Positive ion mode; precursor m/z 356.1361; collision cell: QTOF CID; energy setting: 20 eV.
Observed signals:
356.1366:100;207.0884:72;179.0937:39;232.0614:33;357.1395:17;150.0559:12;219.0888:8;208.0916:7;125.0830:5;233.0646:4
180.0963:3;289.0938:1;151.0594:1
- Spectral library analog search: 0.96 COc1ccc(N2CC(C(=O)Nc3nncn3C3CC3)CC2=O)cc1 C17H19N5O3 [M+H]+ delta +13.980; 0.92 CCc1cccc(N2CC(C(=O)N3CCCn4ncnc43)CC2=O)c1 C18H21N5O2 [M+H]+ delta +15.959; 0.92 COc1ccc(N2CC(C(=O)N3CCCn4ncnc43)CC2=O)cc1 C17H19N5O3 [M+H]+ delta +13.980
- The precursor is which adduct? [M+H]+
- what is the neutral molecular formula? C17H17N5O4
- What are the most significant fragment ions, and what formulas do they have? 232.0614 C13H6N5+, 219.0888 C10H11N4O2+, 207.0884 C9H11N4O2+, 179.0937 C8H11N4O+, 150.0559 C8H8NO2+, 125.0830 C5H9N4+
- Predicted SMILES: O=C(Nc1nncn1C1CC1)C1CC(=O)N(c2ccc3c(c2)OCO3)C1
